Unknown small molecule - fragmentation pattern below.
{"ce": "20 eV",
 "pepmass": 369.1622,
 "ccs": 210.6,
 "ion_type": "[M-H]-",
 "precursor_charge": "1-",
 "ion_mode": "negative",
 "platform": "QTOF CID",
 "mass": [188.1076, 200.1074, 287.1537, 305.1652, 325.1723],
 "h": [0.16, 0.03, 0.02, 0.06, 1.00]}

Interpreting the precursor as [M-H]- gives M = 369.1622 + 1.0073, i.e. 370.1695 Da.
Of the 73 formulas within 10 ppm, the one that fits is C21H23FN2O3 (+0.6 ppm, RDBE 11).
Subformula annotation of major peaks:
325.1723 C20H22FN2O-, loss of carbon dioxide (CO2)
305.1652 C20H21N2O-, loss of CHFO2
200.1074 C13H14NO-, loss of C8H8FNO2
188.1076 C12H14NO-, loss of C9H8FNO2
The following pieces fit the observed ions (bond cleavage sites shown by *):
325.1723 *C(NC(=O)C1CCCN(Cc2cccc(F)c2)C1)c1ccccc1
305.1652 *c1cccc(CN2CCCC(C(=O)NC(*)c3ccccc3)C2)c1
200.1074 *C(=O)C1CCCN(Cc2cccc(*)c2)C1
Result: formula C21H23FN2O3, SMILES O=C(NC(C(=O)O)c1ccccc1)C1CCCN(Cc2cccc(F)c2)C1
